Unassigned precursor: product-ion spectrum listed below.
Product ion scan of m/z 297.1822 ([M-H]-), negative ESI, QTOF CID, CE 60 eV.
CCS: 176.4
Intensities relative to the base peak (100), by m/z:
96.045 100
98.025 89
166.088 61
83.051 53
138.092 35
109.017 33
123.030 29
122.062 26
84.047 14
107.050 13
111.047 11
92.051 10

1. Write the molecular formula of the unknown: C15H26N2O4
2. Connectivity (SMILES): CC(C)CN1CC(C(=O)NC2(CO)CCCOC2)CC1=O
